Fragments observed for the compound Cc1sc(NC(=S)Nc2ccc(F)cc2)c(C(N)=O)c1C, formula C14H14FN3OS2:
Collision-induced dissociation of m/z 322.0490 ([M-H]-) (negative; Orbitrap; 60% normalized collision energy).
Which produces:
**Dominant** 135.0357
**Intermediate** 120.0322	126.0376 [C6H8NS-]	135.0555
**Minor** 41.9980 [CNO-]
